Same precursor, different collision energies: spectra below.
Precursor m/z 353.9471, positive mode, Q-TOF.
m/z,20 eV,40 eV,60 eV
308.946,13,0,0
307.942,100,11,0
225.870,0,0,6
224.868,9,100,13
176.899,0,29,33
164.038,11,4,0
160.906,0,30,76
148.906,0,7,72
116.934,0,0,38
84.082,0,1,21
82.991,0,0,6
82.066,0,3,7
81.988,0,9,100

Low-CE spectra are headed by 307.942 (C9H11BrNO2S2+); high-CE spectra are headed by 81.988 (C4H2S+).
{"adduct": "[M+H]+", "fragments": "307.942 C9H11BrNO2S2+, 224.868 C4H2BrO2S2+, 164.038 C5H10NO3S+, 160.906 C4H2BrS+, 84.082 C5H10N+, 81.988 C4H2S+", "formula": "C10H12BrNO4S2", "smiles": "c1(Br)ccsc1S(=O)(=O)N1C(C)CCC1C(=O)O"}
